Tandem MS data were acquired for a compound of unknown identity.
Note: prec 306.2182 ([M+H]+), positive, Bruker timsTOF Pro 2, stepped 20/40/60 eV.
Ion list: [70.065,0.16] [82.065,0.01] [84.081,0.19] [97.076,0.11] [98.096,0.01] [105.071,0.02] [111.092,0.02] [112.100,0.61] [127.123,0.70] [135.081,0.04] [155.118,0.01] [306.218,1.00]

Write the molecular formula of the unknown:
C17H27N3O2
Write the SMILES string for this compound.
COc1cccc(CCNC(=O)CN2CCN(C)CC2C)c1
